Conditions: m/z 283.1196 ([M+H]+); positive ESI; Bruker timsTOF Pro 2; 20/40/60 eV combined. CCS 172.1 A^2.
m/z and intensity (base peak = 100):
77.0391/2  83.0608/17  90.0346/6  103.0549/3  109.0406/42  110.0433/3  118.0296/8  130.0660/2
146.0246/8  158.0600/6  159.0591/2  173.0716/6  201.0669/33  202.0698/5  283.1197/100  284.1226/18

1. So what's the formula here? C15H14N4O2
2. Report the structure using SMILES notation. Cc1cnc(-c2cccc(NC(=O)c3ccnn3C)c2)o1
